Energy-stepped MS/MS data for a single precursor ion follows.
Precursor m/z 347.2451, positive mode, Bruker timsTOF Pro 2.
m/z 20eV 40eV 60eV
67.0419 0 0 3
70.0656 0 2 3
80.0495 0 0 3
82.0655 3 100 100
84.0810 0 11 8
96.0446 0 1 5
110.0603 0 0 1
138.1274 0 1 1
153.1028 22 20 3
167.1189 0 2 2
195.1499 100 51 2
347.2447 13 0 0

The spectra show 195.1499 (C11H19N2O+) as the strongest signal at low energy, with 82.0655 (C5H8N+) taking its place at high energy.
{"adduct": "[M+H]+", "fragments": "195.1499 C11H19N2O+, 153.1028 C8H13N2O+, 84.0810 C5H10N+, 82.0655 C5H8N+", "formula": "C19H30N4O2", "smiles": "CN(C)Cc1cc(OC2CCN(CC(=O)NCC3CCC3)C2)ccn1"}
